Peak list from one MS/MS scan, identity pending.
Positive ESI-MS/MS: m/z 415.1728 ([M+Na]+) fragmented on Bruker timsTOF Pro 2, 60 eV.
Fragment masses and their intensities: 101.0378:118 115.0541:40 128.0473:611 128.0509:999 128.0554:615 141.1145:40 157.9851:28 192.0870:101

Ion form [M+Na]+; neutral M computed as 415.1728 - 22.9892 = 392.1836.
95 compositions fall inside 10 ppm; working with C22H24N4O3 (-3.2 ppm; RDBE 13).
Going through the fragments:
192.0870 C8H13N2NaO2+, loss of C14H11N2O
128.0509 C9H6N+, loss of C13H18N3NaO3
Assigned: 2-{2-[5-(oxan-4-yl)-1,3,4-oxadiazol-2-yl]piperidine-1-carbonyl}quinoline / C22H24N4O3 / n1c(C(=O)N2CCCCC2c2nnc(C3CCOCC3)o2)ccc2ccccc12
